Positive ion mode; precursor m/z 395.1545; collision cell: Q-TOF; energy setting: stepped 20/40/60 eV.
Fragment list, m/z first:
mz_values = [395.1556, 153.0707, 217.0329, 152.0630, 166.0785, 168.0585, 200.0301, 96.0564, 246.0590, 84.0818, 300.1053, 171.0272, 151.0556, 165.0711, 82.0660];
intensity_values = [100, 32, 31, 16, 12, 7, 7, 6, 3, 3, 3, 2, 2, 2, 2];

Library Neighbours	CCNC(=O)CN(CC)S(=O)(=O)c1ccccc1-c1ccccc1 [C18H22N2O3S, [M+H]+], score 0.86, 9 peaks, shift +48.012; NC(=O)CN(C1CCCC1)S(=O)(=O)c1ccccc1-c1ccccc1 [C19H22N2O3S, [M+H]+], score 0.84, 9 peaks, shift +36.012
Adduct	[M+H]+
Formula	C21H22N4O2S
Groups	sulfonamide, benzene ring, piperidine
Smiles	O=S(=O)(c1ccccc1-c1ccccc1)N1CCC(Nc2cccnn2)CC1
